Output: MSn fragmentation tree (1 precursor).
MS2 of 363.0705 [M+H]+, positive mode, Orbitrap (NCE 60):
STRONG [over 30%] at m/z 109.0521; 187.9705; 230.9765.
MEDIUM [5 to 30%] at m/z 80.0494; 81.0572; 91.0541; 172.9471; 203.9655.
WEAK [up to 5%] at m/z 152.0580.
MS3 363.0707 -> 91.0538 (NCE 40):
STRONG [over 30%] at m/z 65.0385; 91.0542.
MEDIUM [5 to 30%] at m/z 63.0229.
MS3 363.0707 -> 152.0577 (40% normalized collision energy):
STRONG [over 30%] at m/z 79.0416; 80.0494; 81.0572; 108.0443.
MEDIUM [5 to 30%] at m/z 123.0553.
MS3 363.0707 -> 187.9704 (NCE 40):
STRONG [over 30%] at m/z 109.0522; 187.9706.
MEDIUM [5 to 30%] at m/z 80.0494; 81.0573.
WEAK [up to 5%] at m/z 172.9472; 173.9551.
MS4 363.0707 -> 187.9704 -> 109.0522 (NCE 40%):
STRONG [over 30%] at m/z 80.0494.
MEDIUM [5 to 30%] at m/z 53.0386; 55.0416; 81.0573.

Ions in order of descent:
C17H20BrN2O2+ -(C10H12Br)-> C7H8N2O2+
C17H20BrN2O2+ -(C11H13NO)-> C6H7BrNO+ -(Br)-> C6H7NO+
Formula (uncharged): C17H19BrN2O2. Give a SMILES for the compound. CCC(C)(NC(=O)c1cc(=O)n(C)cc1Br)c1ccccc1.
